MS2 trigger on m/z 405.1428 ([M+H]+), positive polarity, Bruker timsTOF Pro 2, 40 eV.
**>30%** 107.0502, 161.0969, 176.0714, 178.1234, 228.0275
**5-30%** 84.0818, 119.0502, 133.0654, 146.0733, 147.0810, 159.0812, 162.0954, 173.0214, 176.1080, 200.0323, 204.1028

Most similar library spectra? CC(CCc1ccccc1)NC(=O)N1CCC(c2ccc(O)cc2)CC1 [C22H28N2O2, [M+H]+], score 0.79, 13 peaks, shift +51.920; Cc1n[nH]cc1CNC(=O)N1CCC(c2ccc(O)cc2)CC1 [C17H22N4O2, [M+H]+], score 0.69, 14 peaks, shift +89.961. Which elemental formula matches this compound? C21H19F3N2O3. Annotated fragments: 228.0275 C10H5F3NO2+; 200.0323 C9H5F3NO+; 147.0810 C10H11O+; 84.0818 C5H10N+. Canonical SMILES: C1(c2ccc(O)cc2)CCN(C(=O)c2cc3ccc(OC(F)(F)F)cc3[nH]2)CC1.
